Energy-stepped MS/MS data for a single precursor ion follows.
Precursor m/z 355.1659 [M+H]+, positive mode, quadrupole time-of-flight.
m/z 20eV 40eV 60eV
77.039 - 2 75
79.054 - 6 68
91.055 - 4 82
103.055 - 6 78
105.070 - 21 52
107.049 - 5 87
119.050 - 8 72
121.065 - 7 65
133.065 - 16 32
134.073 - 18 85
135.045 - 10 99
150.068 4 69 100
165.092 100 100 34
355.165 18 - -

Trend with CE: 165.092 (C10H13O2+) dominant early, 150.068 (C9H10O2+) dominant late.
1. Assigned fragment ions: 165.092 C10H13O2+, 150.068 C9H10O2+, 135.045 C8H7O2+, 134.073 C9H10O+, 133.065 C9H9O+, 121.065 C8H9O+, 119.050 C8H7O+, 107.049 C7H7O+
2. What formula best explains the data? C20H22N2O4
3. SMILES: COc1ccc(CCN(C)C(=O)COc2ccc(C#N)cc2)cc1OC
4. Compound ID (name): 2-(4-cyanophenoxy)-N-[2-(3,4-dimethoxyphenyl)ethyl]-N-methylacetamide
